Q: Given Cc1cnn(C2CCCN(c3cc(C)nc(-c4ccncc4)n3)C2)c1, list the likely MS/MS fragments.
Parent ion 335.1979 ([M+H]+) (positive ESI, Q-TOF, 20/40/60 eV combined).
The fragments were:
80.0504 3
105.0453 4
170.0721 7
198.1033 2
199.0986 10
211.0988 2
225.1143 57
253.1455 86
335.1989 100
Ion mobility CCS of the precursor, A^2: 180.2
